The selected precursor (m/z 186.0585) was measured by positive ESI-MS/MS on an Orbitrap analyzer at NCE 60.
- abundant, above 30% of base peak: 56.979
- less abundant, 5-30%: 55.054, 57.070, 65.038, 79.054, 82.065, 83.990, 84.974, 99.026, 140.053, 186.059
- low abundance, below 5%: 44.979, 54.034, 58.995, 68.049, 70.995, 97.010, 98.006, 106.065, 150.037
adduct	[M+H]+
formula	C8H11NO2S
smiles	CC(C)Cc1nc(C(=O)O)cs1
name	2-(2-methylpropyl)-1,3-thiazole-4-carboxylic acid
